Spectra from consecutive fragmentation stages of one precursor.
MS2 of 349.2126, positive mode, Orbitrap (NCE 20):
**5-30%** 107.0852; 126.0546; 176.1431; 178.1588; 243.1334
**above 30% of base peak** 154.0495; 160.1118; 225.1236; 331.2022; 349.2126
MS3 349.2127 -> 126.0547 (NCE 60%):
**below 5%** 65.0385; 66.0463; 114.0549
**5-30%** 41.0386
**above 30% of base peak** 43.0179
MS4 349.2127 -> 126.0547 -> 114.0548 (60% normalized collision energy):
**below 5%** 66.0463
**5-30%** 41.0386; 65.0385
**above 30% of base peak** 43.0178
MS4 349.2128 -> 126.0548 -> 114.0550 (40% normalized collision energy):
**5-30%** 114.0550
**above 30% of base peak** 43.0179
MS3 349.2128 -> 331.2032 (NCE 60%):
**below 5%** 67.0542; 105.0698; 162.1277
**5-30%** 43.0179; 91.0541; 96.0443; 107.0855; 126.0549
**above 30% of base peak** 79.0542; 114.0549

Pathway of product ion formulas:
C19H29N2O4+ -(C13H21NO2)-> C6H8NO2+ -(C)-> C5H8NO2+
C19H29N2O4+ -(C13H21NO2)-> C6H8NO2+ -(C)-> C5H8NO2+
C19H29N2O4+ -(H2O)-> C19H27N2O3+
Adduct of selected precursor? [M+H]+. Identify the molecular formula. C19H28N2O4. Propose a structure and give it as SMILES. Cc1cc(COCC(=O)N2CC(C)(C)OC3(CC4CCC3C4)C2)no1.
